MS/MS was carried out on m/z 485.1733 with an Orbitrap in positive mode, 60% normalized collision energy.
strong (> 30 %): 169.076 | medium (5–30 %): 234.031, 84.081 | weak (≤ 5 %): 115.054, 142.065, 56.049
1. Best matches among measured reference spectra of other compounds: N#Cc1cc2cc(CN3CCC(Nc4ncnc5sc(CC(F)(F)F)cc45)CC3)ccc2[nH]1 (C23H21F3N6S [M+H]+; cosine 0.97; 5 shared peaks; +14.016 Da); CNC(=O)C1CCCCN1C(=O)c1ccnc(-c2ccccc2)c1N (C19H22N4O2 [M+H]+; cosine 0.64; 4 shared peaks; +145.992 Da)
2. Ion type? [M+H]+
3. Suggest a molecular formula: C24H23F3N6S
4. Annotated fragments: 234.031 C8H7F3N3S+, 169.076 C11H9N2+, 84.081 C5H10N+
5. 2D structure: n1cnc(NC2CCN(Cc3ccc4[nH]c(C#N)cc4c3C)CC2)c2cc(CC(F)(F)F)sc12
